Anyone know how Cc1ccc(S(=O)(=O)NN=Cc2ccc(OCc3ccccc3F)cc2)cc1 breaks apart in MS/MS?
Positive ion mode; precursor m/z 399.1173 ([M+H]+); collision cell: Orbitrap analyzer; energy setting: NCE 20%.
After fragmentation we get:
109.045 596 C7H6F+
135.055 21 C7H7N2O+
139.021 23 C7H7OS+
157.032 96 C7H9O2S+
215.098 27 C13H12FN2+
243.093 283 C14H12FN2O+
244.101 251
399.117 999 C21H20FN2O3S+
